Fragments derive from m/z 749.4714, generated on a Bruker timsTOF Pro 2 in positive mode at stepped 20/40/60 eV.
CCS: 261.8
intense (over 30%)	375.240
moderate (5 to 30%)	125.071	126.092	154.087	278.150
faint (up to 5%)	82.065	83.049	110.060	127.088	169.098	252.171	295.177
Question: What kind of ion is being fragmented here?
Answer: [2M+H]+
Question: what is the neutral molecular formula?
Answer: C20H30N4O3
Question: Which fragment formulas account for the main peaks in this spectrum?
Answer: 375.240 C20H31N4O3+; 278.150 C14H20N3O3+; 252.171 C13H22N3O2+; 127.088 C6H11N2O+; 126.092 C7H12NO+; 125.071 C6H9N2O+; 110.060 C6H8NO+; 83.049 C5H7O+
Question: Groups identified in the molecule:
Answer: urea; piperidine
Question: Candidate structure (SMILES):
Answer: O=C(NC1C2CCCC21)N1CCC(Cc2nc(C3CCOCC3)no2)CC1
